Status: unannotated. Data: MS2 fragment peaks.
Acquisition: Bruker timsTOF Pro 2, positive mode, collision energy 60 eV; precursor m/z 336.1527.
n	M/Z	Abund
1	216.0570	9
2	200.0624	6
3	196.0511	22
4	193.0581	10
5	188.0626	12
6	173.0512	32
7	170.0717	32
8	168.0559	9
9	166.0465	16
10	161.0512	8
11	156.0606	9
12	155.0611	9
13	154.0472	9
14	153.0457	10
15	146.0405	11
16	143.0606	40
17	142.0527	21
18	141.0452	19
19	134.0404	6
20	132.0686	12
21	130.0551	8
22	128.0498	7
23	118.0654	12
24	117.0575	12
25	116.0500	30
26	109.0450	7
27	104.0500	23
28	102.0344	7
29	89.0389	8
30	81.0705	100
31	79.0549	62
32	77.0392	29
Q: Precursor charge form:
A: [M+H]+
Q: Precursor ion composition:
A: C17H20F2N3O2+
Q: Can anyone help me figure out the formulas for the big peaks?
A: 196.0511 C11H6N3O+; 188.0626 C7H8F2N3O+; 173.0512 C10H6FN2+; 170.0717 C10H8N3+; 143.0606 C9H7N2+; 142.0527 C9H6N2+; 141.0452 C9H5N2+; 81.0705 C6H9+
Q: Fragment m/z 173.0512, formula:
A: C10H6FN2+
Q: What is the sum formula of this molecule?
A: C17H19F2N3O2
Q: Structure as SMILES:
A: CCC1CCC(C(=O)Nc2cnn(-c3ccccc3)c2C(F)F)O1
